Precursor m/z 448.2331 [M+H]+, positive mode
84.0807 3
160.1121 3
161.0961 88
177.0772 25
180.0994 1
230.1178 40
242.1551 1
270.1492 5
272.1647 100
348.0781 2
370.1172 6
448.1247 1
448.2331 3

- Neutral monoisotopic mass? 447.2270
- Formulas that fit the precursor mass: C15H35F2N7O2S2 (-0.8 ppm), C18H40ClFN3O2PS (+1.5 ppm), C25H29N5O3 (-2.7 ppm), C22H38FNO3S2 (-4.2 ppm); 58 CHNOPSFCl formulas within 5 ppm
- Molecular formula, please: C25H29N5O3
- Which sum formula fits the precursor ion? C25H30N5O3+
- Which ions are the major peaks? 272.1647 C17H22NO2+; 230.1178 C14H16NO2+; 161.0961 C11H13O+
- Tentative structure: c1nc(OC2CCN(C(=O)C3(c4ccccc4)CCOCC3)CC2)ncc1-c1cnn(C)c1
- Instrument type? Orbitrap ID-X
- CE: NCE 20%
